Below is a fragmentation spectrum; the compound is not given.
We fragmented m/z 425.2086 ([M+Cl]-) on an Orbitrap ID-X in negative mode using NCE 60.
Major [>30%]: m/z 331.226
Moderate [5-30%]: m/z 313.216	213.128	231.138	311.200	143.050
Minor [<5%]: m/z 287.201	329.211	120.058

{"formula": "C23H34O5", "name": "Treprostinil", "smiles": "C1(O)CC2Cc3c(cccc3OCC(=O)O)CC2C1CCC(O)CCCCC"}
